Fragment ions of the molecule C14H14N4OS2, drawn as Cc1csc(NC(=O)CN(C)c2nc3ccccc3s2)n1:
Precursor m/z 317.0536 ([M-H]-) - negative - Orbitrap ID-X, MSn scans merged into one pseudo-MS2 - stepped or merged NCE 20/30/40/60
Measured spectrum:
strong (>30%): 41.0143 113.0175 [C4H5N2S-] 134.0070 [C7H4NS-] 317.0533 [C14H13N4OS2-]
medium (5-30%): 57.9755 65.0144 [C3HN2-] 97.9944 [C3H2N2S-] 160.0099 [C8H4N2S-] 163.0337 [C8H7N2S-] 203.0280 [C10H7N2OS-]
weak (<5%): 148.0100 [C7H4N2S-] 188.0047 [C9H4N2OS-] 245.0508
